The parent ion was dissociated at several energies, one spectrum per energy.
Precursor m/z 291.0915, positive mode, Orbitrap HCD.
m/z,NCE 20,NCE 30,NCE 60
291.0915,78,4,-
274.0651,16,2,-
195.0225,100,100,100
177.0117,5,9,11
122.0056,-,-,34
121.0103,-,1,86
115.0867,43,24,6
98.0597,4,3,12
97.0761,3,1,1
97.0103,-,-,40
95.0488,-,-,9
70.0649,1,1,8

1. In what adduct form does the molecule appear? [M+H]+
2. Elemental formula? C13H14N4O2S
3. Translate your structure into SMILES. NC(=O)C1CCN(C(=O)c2cc(-c3cccs3)[nH]n2)C1
4. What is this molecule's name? 1-[3-(thiophen-2-yl)-1H-pyrazole-5-carbonyl]pyrrolidine-3-carboxamide
